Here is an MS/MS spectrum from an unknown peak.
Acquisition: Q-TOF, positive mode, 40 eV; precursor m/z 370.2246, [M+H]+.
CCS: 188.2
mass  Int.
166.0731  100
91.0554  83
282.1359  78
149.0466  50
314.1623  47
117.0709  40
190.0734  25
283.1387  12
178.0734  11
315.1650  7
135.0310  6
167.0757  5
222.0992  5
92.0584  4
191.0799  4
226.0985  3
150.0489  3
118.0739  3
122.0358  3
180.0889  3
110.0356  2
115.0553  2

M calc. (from [M+H]+): 370.2246 - 1.0073 = 369.2173 Da
Formula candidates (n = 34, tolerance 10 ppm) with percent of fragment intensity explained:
C18H32N3O3P -2.2 ppm, 95%
C20H27N5O2 +2.3 ppm, 96%
C20H35NOS2 +3.6 ppm, 91%
C19H31NO6 +5.9 ppm, 92%
C18H26F3N5 +8.9 ppm, 95%
Most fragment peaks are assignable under C20H27N5O2, so it is kept (+2.3 ppm, RDBE 10).
How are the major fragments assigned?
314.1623 C16H20N5O2+, loss of butene (C4H8)
282.1359 C15H16N5O+, loss of C5H12O
222.0992 C9H12N5O2+, loss of C11H16
190.0734 C8H8N5O+, loss of C12H20O
166.0731 C6H8N5O+, loss of C14H20O
149.0466 C6H5N4O+, loss of C14H23NO
135.0310 C5H3N4O+, loss of C15H25NO
117.0709 C9H9+, loss of C11H19N5O2
91.0554 C7H7+, loss of C13H21N5O2; benzyl/tropylium
Best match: COCC(Cc1ccccc1)N(C)c1nc2c(cnn2C(C)(C)C)c(=O)[nH]1 [C20H27N5O2]
